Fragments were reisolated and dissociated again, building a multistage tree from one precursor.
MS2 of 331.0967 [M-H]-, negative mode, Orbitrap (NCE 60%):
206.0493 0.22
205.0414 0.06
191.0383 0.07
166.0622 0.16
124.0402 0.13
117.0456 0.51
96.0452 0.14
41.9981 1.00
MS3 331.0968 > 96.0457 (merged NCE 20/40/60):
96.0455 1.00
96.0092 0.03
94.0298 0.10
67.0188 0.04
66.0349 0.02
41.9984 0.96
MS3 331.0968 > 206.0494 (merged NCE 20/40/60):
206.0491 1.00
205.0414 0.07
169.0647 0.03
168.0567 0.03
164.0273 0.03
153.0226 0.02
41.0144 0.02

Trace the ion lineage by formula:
C16H16ClN4O2- -(C11H10ClN3O)-> C5H6NO-
C16H16ClN4O2- -(C6H7NO2)-> C10H9ClN3-
1. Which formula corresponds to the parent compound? C16H17ClN4O2
2. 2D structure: Cc1cn(-c2ccc(Cl)cc2)nc1NC(=O)C1CCNC(=O)C1
3. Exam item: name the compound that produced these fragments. N-[1-(4-chlorophenyl)-4-methyl-1H-pyrazol-3-yl]-2-oxopiperidine-4-carboxamide
